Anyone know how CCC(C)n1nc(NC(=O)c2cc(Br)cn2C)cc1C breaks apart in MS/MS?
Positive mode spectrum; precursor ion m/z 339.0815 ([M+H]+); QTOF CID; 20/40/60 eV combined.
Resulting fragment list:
- intense: 81.0574 [C5H7N+]; 124.0512 [C5H6N3O+]; 159.9763 [C5H7BrN+]; 185.9556 [C6H5BrNO+]; 339.0822 [C14H20BrN4O+]
- moderate: 80.0497 [C5H6N+]; 96.0562 [C4H6N3+]; 180.1139 [C9H14N3O+]; 283.0189 [C10H12BrN4O+]
